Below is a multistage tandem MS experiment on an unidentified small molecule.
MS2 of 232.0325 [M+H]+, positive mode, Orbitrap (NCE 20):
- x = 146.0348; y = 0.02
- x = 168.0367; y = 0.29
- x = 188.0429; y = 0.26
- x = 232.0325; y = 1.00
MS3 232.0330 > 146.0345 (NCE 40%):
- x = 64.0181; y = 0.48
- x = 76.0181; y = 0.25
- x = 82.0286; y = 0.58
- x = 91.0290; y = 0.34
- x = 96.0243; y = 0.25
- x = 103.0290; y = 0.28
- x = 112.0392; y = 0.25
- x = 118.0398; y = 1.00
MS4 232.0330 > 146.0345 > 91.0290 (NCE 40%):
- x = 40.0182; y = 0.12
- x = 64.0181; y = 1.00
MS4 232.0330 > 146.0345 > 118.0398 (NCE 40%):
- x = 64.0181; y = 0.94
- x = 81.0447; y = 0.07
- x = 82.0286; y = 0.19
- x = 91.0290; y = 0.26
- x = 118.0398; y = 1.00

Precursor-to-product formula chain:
C8H5F3N3O2+ -(CHF3O)-> C7H4N3O+ -(C2HNO)-> C5H3N2+
C8H5F3N3O2+ -(CHF3O)-> C7H4N3O+ -(CO)-> C6H4N3+
Q: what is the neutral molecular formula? C8H4F3N3O2
What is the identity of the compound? 8-(trifluoromethyl)-[1,2,4]triazolo[4,3-a]pyridine-3-carboxylic acid
Structure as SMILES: O=C(O)c1nnc2c(C(F)(F)F)cccn12
